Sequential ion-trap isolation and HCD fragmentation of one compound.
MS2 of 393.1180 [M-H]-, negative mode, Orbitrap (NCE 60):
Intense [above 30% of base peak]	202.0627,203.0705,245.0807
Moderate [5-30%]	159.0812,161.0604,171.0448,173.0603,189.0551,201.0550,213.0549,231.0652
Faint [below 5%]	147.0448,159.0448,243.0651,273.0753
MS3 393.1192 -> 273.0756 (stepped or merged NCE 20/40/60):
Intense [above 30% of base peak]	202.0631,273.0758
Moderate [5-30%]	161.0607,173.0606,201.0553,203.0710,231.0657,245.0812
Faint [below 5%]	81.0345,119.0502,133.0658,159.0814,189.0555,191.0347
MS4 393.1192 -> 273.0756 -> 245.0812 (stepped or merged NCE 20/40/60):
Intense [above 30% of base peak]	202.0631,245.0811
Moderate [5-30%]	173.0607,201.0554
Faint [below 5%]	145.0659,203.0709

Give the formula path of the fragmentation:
C19H21O9- -(C4H8O4)-> C15H13O5- -(CO)-> C14H13O4-
What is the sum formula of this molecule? C19H22O9. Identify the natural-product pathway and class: Polyketides > Chromanes > Chromones. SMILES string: CC(=O)Cc1cc(=O)c2c(C)cc(O)c(C3OC(CO)C(O)C(O)C3O)c2o1. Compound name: Aloeresin B.
